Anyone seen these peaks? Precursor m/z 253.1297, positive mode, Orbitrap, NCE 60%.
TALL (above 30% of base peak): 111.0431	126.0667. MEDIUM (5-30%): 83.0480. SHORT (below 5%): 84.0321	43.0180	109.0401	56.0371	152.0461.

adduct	[M+H]+
precursor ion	C11H17N4O3+
fragments	126.0667 C5H8N3O+, 84.0321 C3H4N2O+, 83.0480 C3H5N3+
formula	C11H16N4O3
rdbe	6
groups	methoxy, urea, pyrimidine
smiles	COc1cncnc1NC(=O)NC1(C)CCOC1
